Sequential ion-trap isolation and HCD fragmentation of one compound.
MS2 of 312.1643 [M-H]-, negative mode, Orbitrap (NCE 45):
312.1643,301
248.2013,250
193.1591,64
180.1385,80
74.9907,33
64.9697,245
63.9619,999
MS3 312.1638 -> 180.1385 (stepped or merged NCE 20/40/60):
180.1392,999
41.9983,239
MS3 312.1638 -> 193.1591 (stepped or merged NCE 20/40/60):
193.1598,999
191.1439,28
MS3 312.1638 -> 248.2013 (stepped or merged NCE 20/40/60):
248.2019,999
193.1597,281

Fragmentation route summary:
C16H26NO3S- -(C5H8O2S)-> C11H18NO-
C16H26NO3S- -(C3H5NO2S)-> C13H21O-
C16H26NO3S- -(O2S)-> C16H26NO-
Formula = C16H27NO3S
Smiles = O=C(NC1CCS(=O)(=O)CC1)C1CCC2CCCCC2C1
